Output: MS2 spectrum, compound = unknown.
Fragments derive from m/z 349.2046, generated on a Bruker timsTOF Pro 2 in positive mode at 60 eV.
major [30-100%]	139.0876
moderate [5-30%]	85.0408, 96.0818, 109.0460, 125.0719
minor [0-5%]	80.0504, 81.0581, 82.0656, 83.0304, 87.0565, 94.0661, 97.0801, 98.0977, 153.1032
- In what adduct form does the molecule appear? [M+H]+
- Ion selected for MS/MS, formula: C18H26FN4O2+
- Characteristic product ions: 109.0460 = fluorobenzyl
- Deduce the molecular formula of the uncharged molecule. C18H25FN4O2
- Predicted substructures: amide; tertiary amine; urea; benzene ring; piperidine; aryl fluoride
- Can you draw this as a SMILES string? CN(Cc1cccc(F)c1)C(=O)CN1CCC(N2CCNC2=O)CC1
